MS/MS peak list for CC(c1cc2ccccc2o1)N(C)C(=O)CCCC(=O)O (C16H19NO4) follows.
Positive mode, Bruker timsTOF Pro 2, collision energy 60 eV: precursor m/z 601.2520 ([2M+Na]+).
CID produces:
137.022 <7>(C5H6NaO3+) 145.062 <19> 145.066 <75>(C10H9O+) 168.062 <53>(C6H11NNaO3+) 174.094 <30> 312.120 <100>(C16H19NNaO4+)
